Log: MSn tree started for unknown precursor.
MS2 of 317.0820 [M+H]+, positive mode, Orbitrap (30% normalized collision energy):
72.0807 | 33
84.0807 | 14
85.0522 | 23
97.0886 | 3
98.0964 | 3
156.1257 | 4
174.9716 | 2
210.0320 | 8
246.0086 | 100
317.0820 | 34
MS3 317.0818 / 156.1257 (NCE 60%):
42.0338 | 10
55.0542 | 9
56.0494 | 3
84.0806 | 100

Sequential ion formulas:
C14H19Cl2N2O2+, minus C6H3Cl2O gives C8H16N2O+
1. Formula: C14H18Cl2N2O2
2. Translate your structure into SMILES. O=C(COc1ccc(Cl)cc1Cl)NCCN1CCCC1
